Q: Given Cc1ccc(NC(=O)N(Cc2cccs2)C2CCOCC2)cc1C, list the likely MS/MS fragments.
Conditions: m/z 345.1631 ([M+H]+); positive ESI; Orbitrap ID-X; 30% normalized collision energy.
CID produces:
70.0647 (116), 97.0102 (999), 102.0909 (98), 114.0909 (172), 119.0486 (48), 134.0959 (87)
